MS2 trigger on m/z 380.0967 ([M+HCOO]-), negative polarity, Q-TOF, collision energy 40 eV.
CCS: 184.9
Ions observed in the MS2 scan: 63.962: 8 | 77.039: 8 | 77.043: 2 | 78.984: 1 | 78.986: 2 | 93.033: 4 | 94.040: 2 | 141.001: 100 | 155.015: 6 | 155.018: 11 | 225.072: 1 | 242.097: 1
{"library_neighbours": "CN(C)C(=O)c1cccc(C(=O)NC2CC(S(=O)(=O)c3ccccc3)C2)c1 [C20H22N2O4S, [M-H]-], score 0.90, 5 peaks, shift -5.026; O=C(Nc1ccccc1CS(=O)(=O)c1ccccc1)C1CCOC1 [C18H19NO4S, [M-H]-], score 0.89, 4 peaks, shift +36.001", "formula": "C17H18FNO3S", "smiles": "O=C(CCc1cccc(F)c1)NCCS(=O)(=O)c1ccccc1", "name": "N-[2-(benzenesulfonyl)ethyl]-3-(3-fluorophenyl)propanamide"}
